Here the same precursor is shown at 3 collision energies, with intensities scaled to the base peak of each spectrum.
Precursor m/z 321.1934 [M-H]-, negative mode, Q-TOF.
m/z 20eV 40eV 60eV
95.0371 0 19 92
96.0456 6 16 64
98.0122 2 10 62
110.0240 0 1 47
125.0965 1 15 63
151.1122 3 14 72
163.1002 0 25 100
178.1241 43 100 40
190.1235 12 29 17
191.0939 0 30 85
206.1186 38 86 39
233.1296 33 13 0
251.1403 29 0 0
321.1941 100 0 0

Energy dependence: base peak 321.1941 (C16H25N4O3-) at low CE -> 163.1002 (C8H11N4-) at high CE.
Fragments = 191.0939 C9H11N4O-, 190.1235 C12H16NO-, 178.1241 C11H16NO-, 163.1002 C8H11N4-, 151.1122 C10H15O-, 125.0965 C8H13O-, 110.0240 C5H4NO2-, 96.0456 C5H6NO-
Formula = C16H26N4O3
Smiles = CN(C)c1noc(CNC(=O)C2CC(O)(C3CCCCC3)C2)n1
